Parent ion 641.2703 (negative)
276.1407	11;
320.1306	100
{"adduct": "[2M-H]-", "formula": "C17H20FNO4", "rdbe": "8", "smiles": "COC1(CC(=O)N2CCc3cc(F)c(C(=O)O)cc3C2)CCC1", "name": "6-fluoro-2-[2-(1-methoxycyclobutyl)acetyl]-1,2,3,4-tetrahydroisoquinoline-7-carboxylic acid", "instrument": "Bruker timsTOF Pro 2", "collision_energy": "20 eV", "ccs": "242.4"}
